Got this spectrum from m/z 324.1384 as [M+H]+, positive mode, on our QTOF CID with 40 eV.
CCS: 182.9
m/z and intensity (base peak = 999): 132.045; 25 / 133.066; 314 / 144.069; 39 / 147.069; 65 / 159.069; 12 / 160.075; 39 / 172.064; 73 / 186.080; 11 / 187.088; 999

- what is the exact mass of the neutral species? 323.1304
- What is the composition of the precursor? C15H22N3O3S+
- Which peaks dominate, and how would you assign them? 187.088 C11H11N2O+; 172.064 C10H8N2O+; 144.069 C9H8N2+
- Fragment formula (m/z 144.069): C9H8N2+
- The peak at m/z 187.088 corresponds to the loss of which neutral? C4H11NO2S
- Assigned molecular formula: C15H21N3O3S
- Structure, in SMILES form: CCCCS(=O)(=O)NCc1nc(-c2ccc(OC)cc2)c[nH]1
